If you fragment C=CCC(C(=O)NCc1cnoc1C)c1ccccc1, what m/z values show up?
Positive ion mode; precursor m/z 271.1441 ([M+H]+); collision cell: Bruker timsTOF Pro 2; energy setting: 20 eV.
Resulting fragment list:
91.055 [20] (C7H7+); 96.045 [9] (C5H6NO+); 106.066 [10] (C7H8N+); 131.086 [46] (C10H11+); 133.102 [6] (C10H13+); 134.061 [5] (C8H8NO+); 145.101 [2]; 158.097 [4] (C11H12N+); 160.112 [3] (C11H14N+); 173.060 [9]; 176.108 [100] (C11H14NO+); 188.107 [5] (C12H14NO+); 271.145 [12] (C16H19N2O2+).
CCS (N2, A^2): 186.0
